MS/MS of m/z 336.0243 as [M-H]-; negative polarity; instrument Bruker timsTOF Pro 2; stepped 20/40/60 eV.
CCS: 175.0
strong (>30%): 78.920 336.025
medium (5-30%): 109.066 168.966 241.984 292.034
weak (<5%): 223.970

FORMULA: C15H16BrNO3
FRAGMENTS: 292.034 C14H15BrNO-, 241.984 C9H9BrNO2-, 168.966 C7H6Br-, 109.066 C7H9O-, 78.920 Br-
NEUTRAL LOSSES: CO2 (carbon dioxide) to 292.034
DIAGNOSTIC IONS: 78.920 = bromide
GROUPS: carboxylic acid, amide, benzene ring, aryl bromide
NAME: 2-{N-[(3-bromophenyl)methyl]-1-(cyclopent-3-en-1-yl)formamido}acetic acid
SMILES: c1cc(Br)cc(CN(CC(=O)O)C(=O)C2CC=CC2)c1
